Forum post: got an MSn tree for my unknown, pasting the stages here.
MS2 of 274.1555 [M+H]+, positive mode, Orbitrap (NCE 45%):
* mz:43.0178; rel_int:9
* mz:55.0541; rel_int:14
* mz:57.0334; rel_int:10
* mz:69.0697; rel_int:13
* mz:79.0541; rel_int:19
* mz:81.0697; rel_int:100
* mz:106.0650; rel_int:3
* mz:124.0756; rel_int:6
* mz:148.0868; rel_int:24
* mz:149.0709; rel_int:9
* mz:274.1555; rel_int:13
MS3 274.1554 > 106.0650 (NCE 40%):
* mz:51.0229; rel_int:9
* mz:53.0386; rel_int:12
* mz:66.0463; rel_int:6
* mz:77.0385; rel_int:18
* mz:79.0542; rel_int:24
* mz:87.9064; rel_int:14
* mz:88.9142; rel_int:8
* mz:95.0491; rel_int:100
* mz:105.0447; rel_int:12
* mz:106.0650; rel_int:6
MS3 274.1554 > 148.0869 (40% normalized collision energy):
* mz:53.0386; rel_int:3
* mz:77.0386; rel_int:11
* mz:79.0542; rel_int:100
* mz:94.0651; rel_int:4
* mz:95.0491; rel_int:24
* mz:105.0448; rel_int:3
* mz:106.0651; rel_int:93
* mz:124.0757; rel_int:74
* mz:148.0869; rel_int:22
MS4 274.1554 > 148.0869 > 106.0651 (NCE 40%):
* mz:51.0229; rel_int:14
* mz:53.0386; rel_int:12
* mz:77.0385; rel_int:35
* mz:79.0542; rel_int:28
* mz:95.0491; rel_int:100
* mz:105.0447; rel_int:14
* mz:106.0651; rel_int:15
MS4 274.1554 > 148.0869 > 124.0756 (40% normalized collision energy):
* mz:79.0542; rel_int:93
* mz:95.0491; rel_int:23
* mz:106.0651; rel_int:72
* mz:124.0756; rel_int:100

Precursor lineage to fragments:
C15H20N3O2+ -(C8H12N2O2)-> C7H8N+
C15H20N3O2+ -(C7H10O2)-> C8H10N3+ -(CH2N2)-> C7H8N+
Assigned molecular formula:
C15H19N3O2
Suggested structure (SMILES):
Cc1cc(C)nc(-c2noc(C3CCCOCC3)n2)c1
